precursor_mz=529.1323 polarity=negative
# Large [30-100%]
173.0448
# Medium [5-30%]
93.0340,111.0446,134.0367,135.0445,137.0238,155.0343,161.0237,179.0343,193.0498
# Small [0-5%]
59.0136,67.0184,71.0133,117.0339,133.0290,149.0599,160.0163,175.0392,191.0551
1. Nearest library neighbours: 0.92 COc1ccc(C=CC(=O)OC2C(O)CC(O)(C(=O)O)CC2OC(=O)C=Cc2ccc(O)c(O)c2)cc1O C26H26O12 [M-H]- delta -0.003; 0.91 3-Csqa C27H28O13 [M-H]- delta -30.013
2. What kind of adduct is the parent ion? [M-H]-
3. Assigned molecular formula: C26H26O12
4. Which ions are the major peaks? 193.0498 C10H9O4-; 173.0448 C7H9O5-; 161.0237 C9H5O3-; 134.0367 C8H6O2-; 93.0340 C6H5O-
5. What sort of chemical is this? Organic oxygen compounds > Organooxygen compounds
6. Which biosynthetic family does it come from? Shikimates and Phenylpropanoids / Phenylpropanoids (C6-C3)
7. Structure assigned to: 4-Caffeoyl-5-feruloylquinic acid
8. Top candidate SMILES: COc1cc(C=CC(=O)OC2CC(O)(C(=O)O)CC(O)C2OC(=O)C=Cc2ccc(O)c(O)c2)ccc1O
9. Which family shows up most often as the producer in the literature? Rubiaceae
10. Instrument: Orbitrap ID-X
11. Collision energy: NCE 60
